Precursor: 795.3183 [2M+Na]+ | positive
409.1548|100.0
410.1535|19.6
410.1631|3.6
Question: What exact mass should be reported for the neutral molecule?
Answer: 386.1642
Question: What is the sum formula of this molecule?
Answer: C21H23FN2O4
Question: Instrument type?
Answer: Bruker timsTOF Pro 2
Question: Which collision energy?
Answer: stepped 20/40/60 eV
Question: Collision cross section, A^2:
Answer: 270.5
